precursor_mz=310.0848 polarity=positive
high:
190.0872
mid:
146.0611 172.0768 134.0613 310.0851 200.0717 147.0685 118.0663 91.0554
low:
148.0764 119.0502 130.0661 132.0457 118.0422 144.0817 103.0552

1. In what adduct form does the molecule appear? [M+H]+
2. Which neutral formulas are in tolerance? C15H16ClNO4 (+2.4 ppm), C12H13FN5O2P (-5.1 ppm), C6H15ClF3N7S (+8.1 ppm); 56 CHNOPSFCl formulas within 10 ppm
3. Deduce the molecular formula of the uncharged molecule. C15H16ClNO4
4. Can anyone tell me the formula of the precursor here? C15H17ClNO4+
5. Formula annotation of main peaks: 190.0872 C11H12NO2+; 172.0768 C11H10NO+; 146.0611 C9H8NO+
6. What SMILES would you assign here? OC(C)(CN1Cc2ccccc2C1=O)C(=O)OCC(=C)Cl
7. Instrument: Bruker timsTOF Pro 2
8. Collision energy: stepped 20/40/60 eV
9. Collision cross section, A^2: 162.0
